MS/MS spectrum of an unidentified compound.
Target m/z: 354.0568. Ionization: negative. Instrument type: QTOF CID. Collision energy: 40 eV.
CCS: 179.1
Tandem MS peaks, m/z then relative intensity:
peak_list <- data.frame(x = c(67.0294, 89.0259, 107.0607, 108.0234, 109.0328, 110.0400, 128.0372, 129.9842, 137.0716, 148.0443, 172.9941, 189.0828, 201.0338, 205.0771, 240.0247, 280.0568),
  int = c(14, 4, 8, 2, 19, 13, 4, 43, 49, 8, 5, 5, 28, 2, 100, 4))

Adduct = [M-H]-
Neutral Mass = 355.0638
Precursor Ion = C14H13FN3O5S-
Fragments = 240.0247 C9H7FN3O2S-; 201.0338 C7H9N2O3S-; 137.0716 C7H9N2O-; 129.9842 C3H2N2O2S-; 67.0294 C3H3N2-
Formula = C14H14FN3O5S
Rdbe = 9
Groups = carboxylic acid, aniline nitrogen, sulfonamide, benzene ring, pyrazole, aryl fluoride
Smiles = O=C(O)c1cc(NS(=O)(=O)c2cnn(C3CCOC3)c2)ccc1F
Name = 2-fluoro-5-[1-(oxolan-3-yl)-1H-pyrazole-4-sulfonamido]benzoic acid
